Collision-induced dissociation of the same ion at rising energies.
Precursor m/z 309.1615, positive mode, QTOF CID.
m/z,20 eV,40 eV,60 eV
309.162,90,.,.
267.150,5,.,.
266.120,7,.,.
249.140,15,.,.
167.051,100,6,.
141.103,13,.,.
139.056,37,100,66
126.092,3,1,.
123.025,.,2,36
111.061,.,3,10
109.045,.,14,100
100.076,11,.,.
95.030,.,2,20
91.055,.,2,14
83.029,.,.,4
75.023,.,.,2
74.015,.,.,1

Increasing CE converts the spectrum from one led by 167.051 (C9H8FO2+) to one led by 109.045 (C7H6F+).
1. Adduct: [M+H]+
2. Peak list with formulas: 249.140 C14H18FN2O+, 167.051 C9H8FO2+, 141.103 C7H13N2O+, 139.056 C8H8FO+, 123.025 C7H4FO+, 109.045 C7H6F+, 100.076 C5H10NO+, 95.030 C6H4F+
3. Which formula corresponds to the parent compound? C16H21FN2O3
4. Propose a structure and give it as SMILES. COC(=O)C(c1ccc(F)cc1)N1CCCN(C(C)=O)CC1
